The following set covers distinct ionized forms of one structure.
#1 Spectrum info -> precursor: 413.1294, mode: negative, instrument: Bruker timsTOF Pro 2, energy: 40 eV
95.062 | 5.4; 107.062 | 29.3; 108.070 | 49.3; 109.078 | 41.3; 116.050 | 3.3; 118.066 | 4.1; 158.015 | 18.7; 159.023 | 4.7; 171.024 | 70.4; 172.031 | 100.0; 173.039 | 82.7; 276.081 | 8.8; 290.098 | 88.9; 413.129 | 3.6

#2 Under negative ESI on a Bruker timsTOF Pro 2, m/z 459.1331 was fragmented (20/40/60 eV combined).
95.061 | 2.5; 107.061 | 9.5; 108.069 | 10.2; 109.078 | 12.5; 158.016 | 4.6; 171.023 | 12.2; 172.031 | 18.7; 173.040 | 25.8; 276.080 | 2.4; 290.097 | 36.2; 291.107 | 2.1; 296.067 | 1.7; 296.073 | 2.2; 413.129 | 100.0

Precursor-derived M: 414.1367 from 413.1294 as [M-H]-; 414.1349 from 459.1331 as [M+HCOO]-.
Give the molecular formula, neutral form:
C20H22N4O4S
Which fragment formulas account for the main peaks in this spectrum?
from the [M-H]- precursor, 290.098 C14H16N3O2S-; 173.039 C6H9N2O2S-; 172.031 C6H8N2O2S-; 171.024 C6H7N2O2S-; 108.070 C6H8N2-
Report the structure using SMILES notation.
Cc1nn(CC(=O)NCc2ccco2)c(C)c1S(=O)(=O)N1CCc2ccccc21
